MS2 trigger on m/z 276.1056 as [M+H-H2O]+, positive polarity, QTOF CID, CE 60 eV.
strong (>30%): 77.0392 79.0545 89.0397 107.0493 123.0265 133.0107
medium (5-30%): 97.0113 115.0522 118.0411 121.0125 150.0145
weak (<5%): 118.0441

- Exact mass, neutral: 293.1086
- Which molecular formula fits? C15H19NO3S
- Assign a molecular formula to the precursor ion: C15H18NO2S+
- Main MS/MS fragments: 133.0107 C8H5S+; 123.0265 C7H7S+; 79.0545 C6H7+
- Enter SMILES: C1CC1N(CC(C)C(=O)O)C(=O)C1CC1c1ccsc1
